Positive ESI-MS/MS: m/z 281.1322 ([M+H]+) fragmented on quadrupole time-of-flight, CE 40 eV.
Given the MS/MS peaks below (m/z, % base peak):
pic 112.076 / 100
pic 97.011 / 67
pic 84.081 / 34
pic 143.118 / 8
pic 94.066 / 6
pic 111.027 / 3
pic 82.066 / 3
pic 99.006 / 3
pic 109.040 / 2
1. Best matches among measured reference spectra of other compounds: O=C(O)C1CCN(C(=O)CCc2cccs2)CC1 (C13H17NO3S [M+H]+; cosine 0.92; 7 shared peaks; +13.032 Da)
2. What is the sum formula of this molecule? C14H20N2O2S
3. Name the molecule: N-methyl-1-[3-(thiophen-2-yl)propanoyl]piperidine-4-carboxamide
4. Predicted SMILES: CNC(=O)C1CCN(C(=O)CCc2cccs2)CC1
